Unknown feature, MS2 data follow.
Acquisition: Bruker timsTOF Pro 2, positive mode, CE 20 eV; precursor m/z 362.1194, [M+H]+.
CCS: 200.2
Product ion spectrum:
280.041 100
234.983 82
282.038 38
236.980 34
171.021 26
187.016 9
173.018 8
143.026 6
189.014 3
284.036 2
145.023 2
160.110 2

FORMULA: C16H24ClNO4S
SMILES: CCN(C1CCCCC1)S(=O)(=O)c1cc(OC)c(Cl)cc1OC
NAME: 4-chloro-N-cyclohexyl-N-ethyl-2,5-dimethoxybenzene-1-sulfonamide
